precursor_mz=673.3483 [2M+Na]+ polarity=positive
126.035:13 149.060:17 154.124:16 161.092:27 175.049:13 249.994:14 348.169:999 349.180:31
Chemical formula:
C19H23N3O2
SMILES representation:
COc1cc(C2(C(=O)N3CC(n4cc(C)cn4)C3)CC2)ccc1C
Instrument:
Bruker timsTOF Pro 2
Collision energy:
60 eV
CCS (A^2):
260.0
